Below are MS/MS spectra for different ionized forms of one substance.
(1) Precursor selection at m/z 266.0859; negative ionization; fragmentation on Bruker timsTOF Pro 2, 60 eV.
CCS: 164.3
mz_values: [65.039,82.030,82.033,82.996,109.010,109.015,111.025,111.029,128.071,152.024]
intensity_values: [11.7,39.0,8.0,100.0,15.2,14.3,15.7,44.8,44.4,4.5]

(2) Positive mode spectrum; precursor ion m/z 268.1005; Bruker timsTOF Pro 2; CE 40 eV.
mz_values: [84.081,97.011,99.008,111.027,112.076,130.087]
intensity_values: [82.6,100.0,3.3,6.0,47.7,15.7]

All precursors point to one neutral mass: 267.0932 from 266.0859 as [M-H]-; 267.0932 from 268.1005 as [M+H]+.
1. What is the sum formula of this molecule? C13H17NO3S
2. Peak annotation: from the [M+H]+ precursor, 130.087 C6H12NO2+, 112.076 C6H10NO+, 111.027 C6H7S+, 97.011 C5H5S+, 84.081 C5H10N+
3. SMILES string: O=C(O)C1CCCN(C(=O)CCc2cccs2)C1
